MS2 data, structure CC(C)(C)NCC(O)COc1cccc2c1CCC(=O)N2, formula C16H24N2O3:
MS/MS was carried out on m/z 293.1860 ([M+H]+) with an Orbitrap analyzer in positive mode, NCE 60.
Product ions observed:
41.0384	7	C3H5+
55.0177	38	C3H3O+
56.0493	100	C3H6N+
57.0697	73	C4H9+
74.0598	89	C3H8NO+
120.0801	7	C8H10N+
122.0599	61	C7H8NO+
132.0807	10	C9H10N+
134.0597	16	C8H8NO+
136.0755	10	C8H10NO+
146.0599	12	C9H8NO+
146.0964	10	C10H12N+
148.0757	19	C9H10NO+
160.0756	41	C10H10NO+
162.0548	12	C9H8NO2+
164.0706	40	C9H10NO2+
174.0914	36	C11H12NO+
176.0705	10	C10H10NO2+
190.0861	20	C11H12NO2+
202.0863	20	C12H12NO2+
